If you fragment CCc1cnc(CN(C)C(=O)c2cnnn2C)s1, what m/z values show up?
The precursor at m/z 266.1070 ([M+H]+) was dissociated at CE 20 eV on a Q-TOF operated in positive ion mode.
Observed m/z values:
126.038 100 C6H8NS+
99.027 8
266.107 7 C11H16N5OS+
238.102 6
157.080 4 C7H13N2S+
82.029 4
114.038 4 C5H8NS+
167.064 4 C8H11N2S+
141.078 3 C5H9N4O+
